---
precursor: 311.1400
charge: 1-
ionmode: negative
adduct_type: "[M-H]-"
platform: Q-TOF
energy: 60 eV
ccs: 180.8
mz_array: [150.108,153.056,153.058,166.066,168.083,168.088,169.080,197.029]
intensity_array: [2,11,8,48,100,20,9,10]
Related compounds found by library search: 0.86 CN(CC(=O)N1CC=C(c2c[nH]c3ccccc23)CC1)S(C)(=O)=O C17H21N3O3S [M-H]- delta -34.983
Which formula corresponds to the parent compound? C18H20N2O3
Best-matching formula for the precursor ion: C18H19N2O3-
Major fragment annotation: 169.080 C11H9N2-, 168.083 C12H10N-, 166.066 C12H8N-
Assigned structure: O=C(NCC1(O)CCOC1)c1cc(C2CC2)nc2ccccc12
Which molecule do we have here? 2-cyclopropyl-N-[(3-hydroxyoxolan-3-yl)methyl]quinoline-4-carboxamide
